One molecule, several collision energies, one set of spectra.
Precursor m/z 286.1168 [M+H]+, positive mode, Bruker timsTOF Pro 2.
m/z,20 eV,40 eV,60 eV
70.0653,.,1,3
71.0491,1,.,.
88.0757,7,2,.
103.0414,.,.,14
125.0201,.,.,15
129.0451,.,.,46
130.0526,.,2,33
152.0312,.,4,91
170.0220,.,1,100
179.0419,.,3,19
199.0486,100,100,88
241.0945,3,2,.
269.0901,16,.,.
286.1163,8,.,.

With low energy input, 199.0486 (C9H6F3N2+) is the prominent product ion; with high energy input, 170.0220 (C8H3F3N+) is.
fragments: 269.0901 C13H12F3N2O+; 199.0486 C9H6F3N2+; 179.0419 C9H5F2N2+; 170.0220 C8H3F3N+; 152.0312 C8H4F2N+; 130.0526 C8H6N2+; 129.0451 C8H5N2+; 125.0201 C7H3F2+
formula: C13H14F3N3O
smiles: CC(C)(CNc1ccc(C#N)c(C(F)(F)F)c1)C(N)=O
